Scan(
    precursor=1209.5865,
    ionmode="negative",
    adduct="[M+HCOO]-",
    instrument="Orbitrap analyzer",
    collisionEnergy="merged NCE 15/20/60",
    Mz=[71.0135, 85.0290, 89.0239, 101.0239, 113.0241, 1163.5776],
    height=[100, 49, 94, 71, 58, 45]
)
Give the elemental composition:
C56H92O25
Give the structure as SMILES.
CC1CCC2(OC1)OC1CC3C4CC=C5CC(OCCC(COC6OC(CO)C(OC7OC(CO)C(O)C(O)C7O)C(O)C6O)COC6OC(CO)C(OC7OC(CO)C(O)C(O)C7O)C(O)C6O)CCC5(C)C4CCC3(C)C1C2C
Which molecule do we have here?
Glyco-diosgenin
